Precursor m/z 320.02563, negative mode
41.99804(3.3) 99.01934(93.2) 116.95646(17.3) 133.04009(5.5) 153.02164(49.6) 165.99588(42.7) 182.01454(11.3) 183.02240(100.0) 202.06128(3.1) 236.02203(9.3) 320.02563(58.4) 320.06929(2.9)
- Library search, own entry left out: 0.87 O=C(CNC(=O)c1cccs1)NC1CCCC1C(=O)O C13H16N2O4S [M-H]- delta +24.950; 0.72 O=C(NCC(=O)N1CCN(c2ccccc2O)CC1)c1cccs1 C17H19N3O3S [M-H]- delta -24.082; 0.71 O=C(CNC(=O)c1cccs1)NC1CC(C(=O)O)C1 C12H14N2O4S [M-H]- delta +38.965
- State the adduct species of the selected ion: [M-H]-
- What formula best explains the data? C14H12ClN3O2S
- Give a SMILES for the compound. O=C(CNC(=O)c1cccs1)NN=Cc1cccc(Cl)c1
- Instrument: Orbitrap ID-X
- Energy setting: NCE 20
